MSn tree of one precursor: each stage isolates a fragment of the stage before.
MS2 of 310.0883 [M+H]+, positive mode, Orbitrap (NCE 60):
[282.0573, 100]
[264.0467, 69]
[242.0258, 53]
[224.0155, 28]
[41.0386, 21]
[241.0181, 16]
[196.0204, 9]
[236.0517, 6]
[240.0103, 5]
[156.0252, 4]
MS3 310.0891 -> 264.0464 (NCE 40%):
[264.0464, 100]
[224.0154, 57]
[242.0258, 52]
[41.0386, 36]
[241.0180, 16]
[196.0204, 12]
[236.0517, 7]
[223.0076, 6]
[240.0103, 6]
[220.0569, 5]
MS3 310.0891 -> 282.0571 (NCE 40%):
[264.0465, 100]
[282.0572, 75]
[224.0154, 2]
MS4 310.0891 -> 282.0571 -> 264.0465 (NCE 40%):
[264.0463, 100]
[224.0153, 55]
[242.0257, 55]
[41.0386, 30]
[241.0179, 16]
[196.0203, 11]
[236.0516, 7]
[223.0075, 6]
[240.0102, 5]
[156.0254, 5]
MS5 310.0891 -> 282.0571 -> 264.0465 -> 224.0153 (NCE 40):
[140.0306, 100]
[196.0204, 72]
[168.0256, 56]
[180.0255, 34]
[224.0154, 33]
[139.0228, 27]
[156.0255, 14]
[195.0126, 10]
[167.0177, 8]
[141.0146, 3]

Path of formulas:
C15H14F2NO4+ -(C2H6O)-> C13H8F2NO3+
C15H14F2NO4+ -(C2H4)-> C13H10F2NO4+ -(H2O)-> C13H8F2NO3+ -(C3H4)-> C10H4F2NO3+
- Which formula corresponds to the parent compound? C15H13F2NO4
- SMILES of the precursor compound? O(CC)C(=O)c1cn2c3c(c(F)c(F)cc3c1=O)OCC2C
